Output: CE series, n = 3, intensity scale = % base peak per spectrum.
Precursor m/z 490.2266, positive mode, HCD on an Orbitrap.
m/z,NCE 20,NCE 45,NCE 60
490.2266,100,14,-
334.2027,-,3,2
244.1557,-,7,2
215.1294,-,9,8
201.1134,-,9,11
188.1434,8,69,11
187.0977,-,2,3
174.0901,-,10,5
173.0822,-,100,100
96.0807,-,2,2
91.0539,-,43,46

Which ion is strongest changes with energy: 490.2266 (C27H32N5O2S+) at the low end, 173.0822 (C9H9N4+) at the high end.
Selected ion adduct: [M+H]+
Fragment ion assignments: 201.1134 C11H13N4+, 188.1434 C13H18N+, 173.0822 C9H9N4+, 91.0539 C7H7+
What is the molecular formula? C27H31N5O2S
Give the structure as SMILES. Cc1ccc(S(=O)(=O)n2ccc3c(N(C)C4CN(Cc5ccccc5)CCC4C)ncnc32)cc1
